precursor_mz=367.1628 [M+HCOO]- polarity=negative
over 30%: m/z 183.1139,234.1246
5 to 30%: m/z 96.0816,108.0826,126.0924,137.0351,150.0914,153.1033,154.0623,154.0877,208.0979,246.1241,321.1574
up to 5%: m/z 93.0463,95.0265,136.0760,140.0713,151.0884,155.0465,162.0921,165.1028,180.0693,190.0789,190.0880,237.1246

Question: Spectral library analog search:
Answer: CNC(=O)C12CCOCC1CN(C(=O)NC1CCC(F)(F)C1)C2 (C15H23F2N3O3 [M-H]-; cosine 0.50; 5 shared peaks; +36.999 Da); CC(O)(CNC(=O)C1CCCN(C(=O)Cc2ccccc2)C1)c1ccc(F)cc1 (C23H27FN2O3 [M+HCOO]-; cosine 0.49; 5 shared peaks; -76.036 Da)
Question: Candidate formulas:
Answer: C15H22N4O4 (+1.5 ppm), C15H30O3S2 (+3.0 ppm), C13H27FN4S2 (-4.7 ppm); 28 CHNOPSFCl formulas within 10 ppm
Question: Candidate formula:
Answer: C15H22N4O4
Question: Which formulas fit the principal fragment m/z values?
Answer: 234.1246 C12H16N3O2-, 183.1139 C9H15N2O2-, 154.0623 C6H8N3O2-
Question: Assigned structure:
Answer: O=C(CCc1nc(C)no1)N1CC2COCCC2(C(=O)NC)C1
Question: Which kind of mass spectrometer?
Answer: Bruker timsTOF Pro 2
Question: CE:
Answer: 40 eV
Question: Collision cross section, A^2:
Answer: 188.5
